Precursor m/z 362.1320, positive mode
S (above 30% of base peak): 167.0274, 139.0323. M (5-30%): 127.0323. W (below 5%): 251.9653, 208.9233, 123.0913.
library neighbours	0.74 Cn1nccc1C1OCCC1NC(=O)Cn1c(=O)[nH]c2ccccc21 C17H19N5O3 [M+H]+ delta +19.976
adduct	[M+H]+
candidate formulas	C21H19N3OS (-0.4 ppm), C14H16FN9S (+3.8 ppm), C9H22F2N7O2PS (-3.9 ppm); 44 CHNOPSFCl formulas within 5 ppm
formula	C21H19N3OS
fragments	167.0274 C7H7N2OS+, 139.0323 C6H7N2S+, 127.0323 C5H7N2S+
rdbe	14
smiles	Cc1ccnc(SCC(=O)N2c3ccccc3CCc3ccccc32)n1
instrument	Orbitrap ID-X
collision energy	NCE 30
